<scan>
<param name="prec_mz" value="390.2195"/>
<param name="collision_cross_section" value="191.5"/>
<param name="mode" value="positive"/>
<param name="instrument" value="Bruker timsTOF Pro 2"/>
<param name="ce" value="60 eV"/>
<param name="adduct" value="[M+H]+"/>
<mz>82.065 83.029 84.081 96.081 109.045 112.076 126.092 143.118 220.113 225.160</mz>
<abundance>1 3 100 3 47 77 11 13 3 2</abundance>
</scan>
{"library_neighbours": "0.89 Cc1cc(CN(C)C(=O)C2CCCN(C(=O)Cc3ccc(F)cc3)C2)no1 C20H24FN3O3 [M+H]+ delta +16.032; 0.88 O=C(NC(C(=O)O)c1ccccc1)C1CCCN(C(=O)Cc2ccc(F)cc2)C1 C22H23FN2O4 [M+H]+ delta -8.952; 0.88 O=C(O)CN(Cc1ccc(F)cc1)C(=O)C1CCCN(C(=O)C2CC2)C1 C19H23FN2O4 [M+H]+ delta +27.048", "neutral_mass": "389.2115", "candidate_formulas": "C18H29F2N3O4 (-1.0 ppm), C21H28FN3O3 (+1.9 ppm), C18H35ClF3NS (-2.2 ppm), C14H31N9S2 (-5.6 ppm); 62 CHNOPSFCl formulas within 10 ppm", "formula": "C21H28FN3O3", "precursor_ion": "C21H29FN3O3+", "fragments": "112.076 C6H10NO+; 109.045 C7H6F+; 84.081 C5H10N+", "smiles": "CC(=O)NC1CCCN(C(=O)C2CCCN(C(=O)Cc3ccc(F)cc3)C2)C1"}
